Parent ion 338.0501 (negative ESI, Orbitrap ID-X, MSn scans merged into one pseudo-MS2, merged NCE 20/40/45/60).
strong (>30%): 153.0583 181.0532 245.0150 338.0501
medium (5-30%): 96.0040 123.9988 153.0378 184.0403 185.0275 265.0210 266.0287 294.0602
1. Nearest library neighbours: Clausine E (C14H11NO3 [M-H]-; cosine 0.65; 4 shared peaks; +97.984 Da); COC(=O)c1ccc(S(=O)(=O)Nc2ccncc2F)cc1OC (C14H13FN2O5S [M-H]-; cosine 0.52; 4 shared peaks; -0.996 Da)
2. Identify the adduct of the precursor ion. [M-H]-
3. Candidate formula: C15H14FNO5S
4. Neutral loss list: CO2 (carbon dioxide) to 294.0602
5. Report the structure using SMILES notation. CCOc1cccc(S(=O)(=O)Nc2ccc(C(=O)O)cc2F)c1
